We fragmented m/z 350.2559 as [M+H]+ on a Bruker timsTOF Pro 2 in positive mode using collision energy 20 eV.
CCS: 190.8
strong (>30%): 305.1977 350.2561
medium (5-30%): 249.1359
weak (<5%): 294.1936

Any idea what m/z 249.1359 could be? C12H17N4O2+
Elemental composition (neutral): C18H31N5O2
What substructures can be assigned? amide, tertiary amine, morpholine
Resolved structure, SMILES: CN(C)CC1COC2(CCCC2)CN1C(=O)c1ncn(C(C)(C)C)n1
